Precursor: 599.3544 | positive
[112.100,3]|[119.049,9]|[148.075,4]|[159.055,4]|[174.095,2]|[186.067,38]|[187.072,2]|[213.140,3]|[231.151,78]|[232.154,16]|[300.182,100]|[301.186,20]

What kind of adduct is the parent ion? [2M+H]+. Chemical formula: C16H21N5O. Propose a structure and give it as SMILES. CC1CN(C(=O)c2ccccc2Cn2cncn2)CC(C)N1. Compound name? 3,5-dimethyl-1-{2-[(1H-1,2,4-triazol-1-yl)methyl]benzoyl}piperazine. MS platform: Bruker timsTOF Pro 2. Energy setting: stepped 20/40/60 eV. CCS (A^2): 241.3.
